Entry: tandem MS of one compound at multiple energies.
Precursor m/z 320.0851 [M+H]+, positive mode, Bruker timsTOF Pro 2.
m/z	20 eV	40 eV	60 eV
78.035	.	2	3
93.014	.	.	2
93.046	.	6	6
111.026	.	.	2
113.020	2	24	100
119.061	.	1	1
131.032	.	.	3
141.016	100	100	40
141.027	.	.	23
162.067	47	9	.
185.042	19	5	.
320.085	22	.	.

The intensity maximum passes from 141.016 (C7H3F2O+) at low energy to 113.020 (C6H3F2+) at high energy.
Question: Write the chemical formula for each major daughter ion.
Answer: 185.042 C9H7F2O2+; 162.067 C8H8N3O+; 141.016 C7H3F2O+; 113.020 C6H3F2+
Question: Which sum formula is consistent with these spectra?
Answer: C15H11F2N3O3
Question: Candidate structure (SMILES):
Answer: O=C(OCCn1nc2ccccn2c1=O)c1ccc(F)c(F)c1
